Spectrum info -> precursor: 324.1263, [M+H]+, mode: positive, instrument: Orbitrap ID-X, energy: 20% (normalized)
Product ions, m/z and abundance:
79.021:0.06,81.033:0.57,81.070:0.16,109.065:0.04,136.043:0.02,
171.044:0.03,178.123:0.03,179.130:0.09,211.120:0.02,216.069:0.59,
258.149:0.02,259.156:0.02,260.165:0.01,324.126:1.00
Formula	C16H21NO4S
Rdbe	7
Groups	amide, pyrrolidine, furan
Smiles	O=C(C1CC=CCC1)N1CCC(S(=O)(=O)Cc2ccco2)C1
